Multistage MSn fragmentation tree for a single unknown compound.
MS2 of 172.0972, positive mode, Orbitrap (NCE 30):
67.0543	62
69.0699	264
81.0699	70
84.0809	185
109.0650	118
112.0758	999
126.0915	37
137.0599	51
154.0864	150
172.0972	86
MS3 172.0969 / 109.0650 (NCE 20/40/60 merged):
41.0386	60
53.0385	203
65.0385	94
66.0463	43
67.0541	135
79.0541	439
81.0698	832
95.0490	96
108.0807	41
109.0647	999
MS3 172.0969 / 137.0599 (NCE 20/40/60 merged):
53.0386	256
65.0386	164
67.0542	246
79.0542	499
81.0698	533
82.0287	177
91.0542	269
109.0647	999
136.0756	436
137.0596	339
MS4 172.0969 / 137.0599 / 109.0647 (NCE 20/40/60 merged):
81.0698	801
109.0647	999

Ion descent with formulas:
C8H14NO3+, minus CH5NO2 gives C7H9O+
C8H14NO3+, minus H5NO gives C8H9O2+, minus CO gives C7H9O+
adduct	[M+H]+
formula	C8H13NO3
name	2-(7-oxoazepan-2-yl)acetic acid
smiles	O=C(O)CC1CCCCC(=O)N1
